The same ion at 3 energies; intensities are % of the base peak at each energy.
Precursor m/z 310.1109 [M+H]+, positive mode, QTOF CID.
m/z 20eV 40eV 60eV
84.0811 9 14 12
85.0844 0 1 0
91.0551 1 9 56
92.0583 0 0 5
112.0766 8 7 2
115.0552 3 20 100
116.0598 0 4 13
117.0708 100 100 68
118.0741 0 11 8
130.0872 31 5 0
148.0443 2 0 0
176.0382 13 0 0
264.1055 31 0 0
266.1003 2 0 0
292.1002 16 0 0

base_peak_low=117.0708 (C9H9+); base_peak_high=115.0552 (C9H7+)
1. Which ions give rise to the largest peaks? 292.1002 C15H18NO3S+, 264.1055 C14H18NO2S+, 176.0382 C6H10NO3S+, 130.0872 C6H12NO2+, 117.0708 C9H9+, 115.0552 C9H7+, 91.0551 C7H7+, 84.0811 C5H10N+
2. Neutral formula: C15H19NO4S
3. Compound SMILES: O=S(=O)(C1Cc2ccccc2C1)N1CCCC(C(=O)O)C1
